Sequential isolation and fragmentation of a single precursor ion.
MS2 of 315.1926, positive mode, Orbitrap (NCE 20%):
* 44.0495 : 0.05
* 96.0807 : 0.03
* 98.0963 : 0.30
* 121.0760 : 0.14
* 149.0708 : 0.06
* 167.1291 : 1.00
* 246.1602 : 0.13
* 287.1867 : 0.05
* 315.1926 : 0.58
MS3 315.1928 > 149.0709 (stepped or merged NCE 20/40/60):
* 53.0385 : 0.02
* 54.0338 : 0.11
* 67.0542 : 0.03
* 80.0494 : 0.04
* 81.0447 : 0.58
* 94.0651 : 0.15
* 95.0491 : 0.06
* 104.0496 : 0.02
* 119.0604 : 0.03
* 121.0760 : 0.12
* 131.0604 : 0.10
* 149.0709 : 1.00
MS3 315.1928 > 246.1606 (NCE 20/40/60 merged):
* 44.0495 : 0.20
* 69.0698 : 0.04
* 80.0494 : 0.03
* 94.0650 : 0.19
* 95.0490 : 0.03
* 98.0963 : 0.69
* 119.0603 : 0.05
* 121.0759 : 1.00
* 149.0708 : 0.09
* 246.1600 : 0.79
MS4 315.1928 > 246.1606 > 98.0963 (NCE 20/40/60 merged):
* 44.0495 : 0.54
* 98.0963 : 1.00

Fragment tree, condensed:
C16H23N6O+ -(C8H14N4)-> C8H9N2O+
C16H23N6O+ -(C2H3N3)-> C14H20N3O+ -(C8H8N2O)-> C6H12N+
{"adduct": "[M+H]+", "formula": "C16H22N6O", "smiles": "O=C(C1CCc2cn[nH]c2C1)N1CCCC(Cn2ccnn2)C1"}
